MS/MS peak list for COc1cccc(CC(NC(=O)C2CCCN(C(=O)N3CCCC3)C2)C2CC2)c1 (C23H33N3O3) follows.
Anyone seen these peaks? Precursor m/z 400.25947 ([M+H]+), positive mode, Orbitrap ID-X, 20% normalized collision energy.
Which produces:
30-100% at m/z 209.12840 [C11H17N2O2+] 400.26007 [C23H34N3O3+].
5-30% at m/z 121.06443 [C8H9O+] 128.07013 155.08097 [C7H11N2O2+] 175.11157 [C12H15O+] 180.11308 [C9H14N3O+] 226.15511 [C11H20N3O2+] 329.18648 [C19H25N2O3+].
0-5% at m/z 156.06503 201.09071 [C13H13O2+] 208.14412 [C11H18N3O+] 293.13232 327.14627.
